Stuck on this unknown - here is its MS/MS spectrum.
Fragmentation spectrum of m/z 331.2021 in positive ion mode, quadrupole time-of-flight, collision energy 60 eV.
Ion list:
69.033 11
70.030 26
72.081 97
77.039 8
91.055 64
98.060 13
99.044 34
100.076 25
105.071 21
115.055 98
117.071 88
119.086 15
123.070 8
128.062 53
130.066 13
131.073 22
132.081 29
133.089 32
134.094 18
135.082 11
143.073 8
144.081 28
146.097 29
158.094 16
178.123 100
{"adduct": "[M+H]+", "formula": "C19H26N2O3", "smiles": "CC1(c2ccccc2)CN(C(=O)C2CN(C3CCOC3)C2)CCO1"}
